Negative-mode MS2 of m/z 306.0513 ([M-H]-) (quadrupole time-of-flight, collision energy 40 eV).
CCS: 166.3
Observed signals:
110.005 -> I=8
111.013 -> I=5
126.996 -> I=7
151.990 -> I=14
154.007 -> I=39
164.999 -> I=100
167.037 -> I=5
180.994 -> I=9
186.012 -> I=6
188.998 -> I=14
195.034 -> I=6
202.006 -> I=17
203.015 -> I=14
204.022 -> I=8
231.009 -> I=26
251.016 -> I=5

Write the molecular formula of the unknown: C13H13ClF3NO2. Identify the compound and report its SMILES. COc1cc(Cl)ccc1CNC(=O)C1CC1C(F)(F)F.
